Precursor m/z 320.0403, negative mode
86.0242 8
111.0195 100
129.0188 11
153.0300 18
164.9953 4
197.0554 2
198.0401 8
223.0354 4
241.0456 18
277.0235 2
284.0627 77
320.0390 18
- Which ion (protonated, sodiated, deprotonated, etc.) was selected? [M+Cl]-
- Neutral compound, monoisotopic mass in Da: 285.0709
- What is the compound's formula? C9H11N5O6
- Best-matching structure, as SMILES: [N-]=[N+]=NC1(CO)OC(n2ccc(=O)[nH]c2=O)C(O)C1O
- Instrument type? Orbitrap ID-X
- Which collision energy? NCE 15
